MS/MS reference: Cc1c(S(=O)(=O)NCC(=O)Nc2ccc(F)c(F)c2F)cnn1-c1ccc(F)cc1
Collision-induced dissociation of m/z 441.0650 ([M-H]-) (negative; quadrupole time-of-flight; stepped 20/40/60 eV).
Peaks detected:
(106.010,0.07)
(134.042,0.21)
(146.023,0.56)
(154.012,0.46)
(159.037,0.03)
(162.036,0.05)
(175.068,0.77)
(181.023,0.15)
(239.030,0.48)
(254.041,0.11)
(294.036,0.06)
(441.065,1.00)
Collision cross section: 188.3
